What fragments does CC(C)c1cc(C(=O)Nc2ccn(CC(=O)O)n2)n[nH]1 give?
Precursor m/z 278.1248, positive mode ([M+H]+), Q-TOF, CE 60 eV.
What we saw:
[244.083,14.1%] (C11H10N5O2+)|[176.046,5.2%]|[137.072,100.0%] (C7H9N2O+)|[122.048,54.6%]|[121.040,2.1%] (C6H5N2O+)|[96.057,12.2%] (C4H6N3+)|[94.053,48.3%] (C5H6N2+)|[93.046,2.9%] (C5H5N2+)|[82.065,3.3%]|[81.045,2.8%] (C4H5N2+)|[79.054,3.2%]|[79.029,3.5%] (C4H3N2+)|[77.039,4.7%]|[67.042,6.8%]|[67.030,2.3%] (C3H3N2+)
Collision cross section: 167.2
